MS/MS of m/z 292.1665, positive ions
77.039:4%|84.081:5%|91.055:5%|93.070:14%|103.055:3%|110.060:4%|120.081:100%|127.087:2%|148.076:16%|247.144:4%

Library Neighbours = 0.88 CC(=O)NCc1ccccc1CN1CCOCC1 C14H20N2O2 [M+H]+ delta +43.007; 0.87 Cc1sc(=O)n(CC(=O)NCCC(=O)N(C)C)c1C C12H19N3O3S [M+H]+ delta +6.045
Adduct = [M+H]+
Candidate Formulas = C8H21N9OS (+0.8 ppm), C15H21N3O3 (+3.2 ppm), C15H21F4N (-6.1 ppm), C10H21F4N3O2 (+7.7 ppm); 15 CHNOPSFCl formulas within 10 ppm
Formula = C15H21N3O3
Fragments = 148.076 C9H10NO+, 120.081 C8H10N+, 91.055 C7H7+
Smiles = CC(C)c1ccc(C(=O)N2CCCC(O)(C(N)=O)C2)nc1
Instrument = Bruker timsTOF Pro 2
Collision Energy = 40 eV
Ccs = 168.4
